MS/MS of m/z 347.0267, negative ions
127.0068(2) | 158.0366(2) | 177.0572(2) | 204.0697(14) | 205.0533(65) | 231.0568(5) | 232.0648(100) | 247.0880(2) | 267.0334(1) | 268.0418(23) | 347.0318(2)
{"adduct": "[M-H]-", "formula": "C16H13ClN2O3S", "fragments": "268.0418 C15H10NO2S-", "smiles": "COc1ccc2cc(S(=O)(=O)Nc3ccc(Cl)cn3)ccc2c1", "name": "N-(5-chloropyridin-2-yl)-6-methoxynaphthalene-2-sulfonamide", "instrument": "Bruker timsTOF Pro 2", "collision_energy": "40 eV", "ccs": "181.9"}
